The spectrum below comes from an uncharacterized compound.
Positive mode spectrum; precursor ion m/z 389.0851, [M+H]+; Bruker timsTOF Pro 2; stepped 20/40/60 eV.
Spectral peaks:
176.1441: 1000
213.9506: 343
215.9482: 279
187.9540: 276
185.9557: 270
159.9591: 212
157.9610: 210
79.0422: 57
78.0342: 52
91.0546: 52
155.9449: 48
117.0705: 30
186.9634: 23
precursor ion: C19H22BrN2O2+
fragments: 213.9506 C7H5BrNO2+, 185.9557 C6H5BrNO+, 176.1441 C12H18N+, 157.9610 C5H5BrN+, 155.9449 C5H3BrN+, 91.0546 C7H7+, 79.0422 C5H5N+, 78.0342 C5H4N+
formula: C19H21BrN2O2
rdbe: 10
groups: amide; benzene ring; pyridine; piperidine; aryl bromide
smiles: O=C(Cn1cc(Br)ccc1=O)N1CCC(Cc2ccccc2)CC1
